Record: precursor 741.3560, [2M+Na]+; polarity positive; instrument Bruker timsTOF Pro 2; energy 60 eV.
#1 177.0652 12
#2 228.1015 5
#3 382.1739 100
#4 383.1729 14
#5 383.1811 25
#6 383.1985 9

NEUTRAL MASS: 359.1845
FORMULA: C19H25N3O4
FRAGMENTS: 382.1739 C19H25N3NaO4+, 228.1015 C14H14NO2+, 177.0652 C9H9N2O2+
NAME: 2-(1-{[(2-oxopiperidin-3-yl)methyl]carbamoyl}piperidin-4-yl)benzoic acid
SMILES: O=C(O)c1ccccc1C1CCN(C(=O)NCC2CCCNC2=O)CC1
